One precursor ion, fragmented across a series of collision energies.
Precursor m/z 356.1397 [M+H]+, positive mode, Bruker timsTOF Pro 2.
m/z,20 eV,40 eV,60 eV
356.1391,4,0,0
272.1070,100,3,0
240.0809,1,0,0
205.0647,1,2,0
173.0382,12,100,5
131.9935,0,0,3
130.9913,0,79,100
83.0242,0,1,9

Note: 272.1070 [C11H18N3O3S+] is the top peak at low CE, replaced by 130.9913 [C3H3N2O2S+] once the energy is high.
Fragments	272.1070 C11H18N3O3S+, 173.0382 C6H9N2O2S+, 130.9913 C3H3N2O2S+
Formula	C14H21N5O4S
Smiles	COC1CC(c2nc(C)no2)N(S(=O)(=O)c2cnn(C(C)C)c2)C1
Name	5-[(2R,4S)-4-methoxy-1-{[1-(propan-2-yl)-1H-pyrazol-4-yl]sulfonyl}pyrrolidin-2-yl]-3-methyl-1,2,4-oxadiazole
